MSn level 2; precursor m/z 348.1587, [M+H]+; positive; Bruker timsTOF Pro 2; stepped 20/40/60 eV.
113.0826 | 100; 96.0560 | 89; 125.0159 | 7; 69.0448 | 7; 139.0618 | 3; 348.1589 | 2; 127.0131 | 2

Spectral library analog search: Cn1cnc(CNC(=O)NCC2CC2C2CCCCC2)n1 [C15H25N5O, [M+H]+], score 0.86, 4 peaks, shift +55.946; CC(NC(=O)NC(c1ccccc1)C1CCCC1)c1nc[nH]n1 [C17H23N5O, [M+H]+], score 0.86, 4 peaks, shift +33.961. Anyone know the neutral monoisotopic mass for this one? 347.1513. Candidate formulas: C17H22ClN5O (+0.4 ppm), C12H19F2N7O3 (-0.9 ppm), C15H21N7OS (-4.0 ppm), C10H27ClN5O4P (+7.2 ppm), C13H28Cl2FN3O2 (-8.2 ppm); 60 CHNOPSFCl formulas within 10 ppm. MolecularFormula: C17H22ClN5O. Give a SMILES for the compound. c1(CNC(=O)NCC2(c3cccc(Cl)c3)CCCC2)ncn(C)n1.
